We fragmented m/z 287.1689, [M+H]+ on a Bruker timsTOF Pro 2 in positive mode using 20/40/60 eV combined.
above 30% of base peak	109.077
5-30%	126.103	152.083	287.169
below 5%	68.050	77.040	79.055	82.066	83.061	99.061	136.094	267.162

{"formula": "C13H20F2N4O", "smiles": "Cn1cc(CCNC(=O)NC2CCC(F)(F)CC2)cn1"}
